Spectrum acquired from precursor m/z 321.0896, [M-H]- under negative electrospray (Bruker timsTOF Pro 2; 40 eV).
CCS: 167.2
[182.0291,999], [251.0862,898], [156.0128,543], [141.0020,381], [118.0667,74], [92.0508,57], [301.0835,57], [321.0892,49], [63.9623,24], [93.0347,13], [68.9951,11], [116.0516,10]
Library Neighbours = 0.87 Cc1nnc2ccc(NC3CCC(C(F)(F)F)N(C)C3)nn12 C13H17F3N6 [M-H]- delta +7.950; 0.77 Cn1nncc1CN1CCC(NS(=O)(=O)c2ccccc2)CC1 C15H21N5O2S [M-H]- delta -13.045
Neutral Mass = 322.0963
Formula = C13H17F3N2O2S
Precursor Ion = C13H16F3N2O2S-
Fragments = 301.0835 C13H15F2N2O2S-, 251.0862 C12H15N2O2S-, 182.0291 C8H8NO2S-, 156.0128 C6H6NO2S-, 141.0020 C6H5O2S-, 92.0508 C6H6N-
Groups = tertiary amine; sulfonamide; benzene ring; piperidine; trifluoromethyl
Smiles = CN1CC(NS(=O)(=O)c2ccccc2)CCC1C(F)(F)F
